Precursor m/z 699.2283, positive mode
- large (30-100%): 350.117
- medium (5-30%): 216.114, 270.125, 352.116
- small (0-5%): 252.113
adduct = [2M+H]+
formula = C16H19N3O4S
precursor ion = C32H39N6O8S2+
smiles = CCc1cc(=O)[nH]c(-c2cccc(NC(=O)CCS(C)(=O)=O)c2)n1
instrument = Bruker timsTOF Pro 2
collision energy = stepped 20/40/60 eV
ccs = 247.9
